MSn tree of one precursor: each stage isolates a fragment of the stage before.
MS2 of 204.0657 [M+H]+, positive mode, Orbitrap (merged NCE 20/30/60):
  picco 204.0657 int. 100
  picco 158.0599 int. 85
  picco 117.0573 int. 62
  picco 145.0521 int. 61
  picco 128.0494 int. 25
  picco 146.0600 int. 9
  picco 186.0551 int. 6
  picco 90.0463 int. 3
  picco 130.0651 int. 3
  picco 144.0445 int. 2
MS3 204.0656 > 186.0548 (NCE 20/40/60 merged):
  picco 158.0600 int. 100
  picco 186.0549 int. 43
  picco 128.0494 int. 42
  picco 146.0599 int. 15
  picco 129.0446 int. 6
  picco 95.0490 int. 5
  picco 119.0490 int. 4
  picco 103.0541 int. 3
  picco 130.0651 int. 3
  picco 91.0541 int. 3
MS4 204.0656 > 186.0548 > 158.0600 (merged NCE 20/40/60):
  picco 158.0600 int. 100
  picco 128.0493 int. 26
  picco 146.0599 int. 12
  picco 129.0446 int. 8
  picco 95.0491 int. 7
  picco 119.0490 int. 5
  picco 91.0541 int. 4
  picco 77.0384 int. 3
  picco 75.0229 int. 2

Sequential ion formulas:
C11H10NO3+ -(H2O)-> C11H8NO2+ -(CO)-> C10H8NO+
- Formula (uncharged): C11H9NO3
- Suggested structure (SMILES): O=C(O)COc1cccc2cccnc12
